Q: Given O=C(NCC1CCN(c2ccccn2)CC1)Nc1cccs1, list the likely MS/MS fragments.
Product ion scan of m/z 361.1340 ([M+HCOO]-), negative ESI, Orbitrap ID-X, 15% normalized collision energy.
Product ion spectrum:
Big peaks | 315.1283 [C16H19N4OS-]
Mid-size peaks | 44.9976	98.0064 [C4H4NS-]
